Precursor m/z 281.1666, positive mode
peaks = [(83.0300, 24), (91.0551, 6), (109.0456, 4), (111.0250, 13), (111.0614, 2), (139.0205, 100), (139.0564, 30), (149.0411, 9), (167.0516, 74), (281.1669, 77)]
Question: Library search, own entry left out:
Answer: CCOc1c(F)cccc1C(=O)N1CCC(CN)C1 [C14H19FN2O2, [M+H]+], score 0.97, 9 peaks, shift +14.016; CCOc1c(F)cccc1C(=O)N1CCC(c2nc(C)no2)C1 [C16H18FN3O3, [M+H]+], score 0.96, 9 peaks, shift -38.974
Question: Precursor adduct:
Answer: [M+H]+
Question: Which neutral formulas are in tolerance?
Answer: C8H21FN8S (-0.2 ppm), C15H21FN2O2 (+2.2 ppm), C15H24N2OS (-5.7 ppm), C8H18F2N8O (+7.7 ppm), C12H25FN2O2S (-9.8 ppm); 13 CHNOPSFCl formulas within 10 ppm
Question: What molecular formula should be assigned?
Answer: C15H21FN2O2
Question: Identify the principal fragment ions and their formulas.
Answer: 167.0516 C9H8FO2+; 149.0411 C9H6FO+; 139.0564 C8H8FO+; 139.0205 C7H4FO2+; 111.0250 C6H4FO+; 109.0456 C7H6F+; 83.0300 C5H4F+
Question: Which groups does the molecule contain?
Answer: amide; secondary amine; benzene ring; pyrrolidine; aryl fluoride
Question: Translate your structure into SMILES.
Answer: C1(CNC)CCN(C(=O)c2cccc(F)c2OCC)C1
Question: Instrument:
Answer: Bruker timsTOF Pro 2
Question: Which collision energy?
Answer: stepped 20/40/60 eV
Question: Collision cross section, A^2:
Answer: 160.2
